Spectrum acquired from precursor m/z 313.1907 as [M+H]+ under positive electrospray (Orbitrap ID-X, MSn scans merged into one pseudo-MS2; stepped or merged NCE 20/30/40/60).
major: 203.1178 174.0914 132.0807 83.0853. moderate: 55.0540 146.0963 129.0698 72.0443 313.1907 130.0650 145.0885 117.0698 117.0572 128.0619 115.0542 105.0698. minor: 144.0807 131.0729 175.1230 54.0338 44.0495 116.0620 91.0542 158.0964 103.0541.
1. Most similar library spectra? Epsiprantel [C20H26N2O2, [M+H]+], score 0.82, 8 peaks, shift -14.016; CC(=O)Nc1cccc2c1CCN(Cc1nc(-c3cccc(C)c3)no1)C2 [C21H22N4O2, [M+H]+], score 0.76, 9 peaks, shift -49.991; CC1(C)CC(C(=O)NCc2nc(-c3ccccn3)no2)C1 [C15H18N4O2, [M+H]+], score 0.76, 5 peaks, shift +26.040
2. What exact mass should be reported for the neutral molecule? 312.1838
3. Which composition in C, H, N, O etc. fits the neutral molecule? C19H24N2O2
4. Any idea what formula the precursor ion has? C19H25N2O2+
5. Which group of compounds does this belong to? Tetrahydroisoquinolines
6. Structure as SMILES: O=C(C1CCCCC1)N1CC(=O)N2CCc3ccccc3C2C1
7. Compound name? Praziquantel
